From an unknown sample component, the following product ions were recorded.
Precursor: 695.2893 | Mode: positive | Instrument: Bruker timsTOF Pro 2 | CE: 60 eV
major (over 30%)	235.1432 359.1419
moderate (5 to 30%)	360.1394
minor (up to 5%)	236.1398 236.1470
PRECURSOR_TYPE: [2M+Na]+. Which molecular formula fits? C17H24N2O3S. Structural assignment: CC(C)(O)CN1CCN(C(=O)C2CSc3ccccc3O2)CC1.
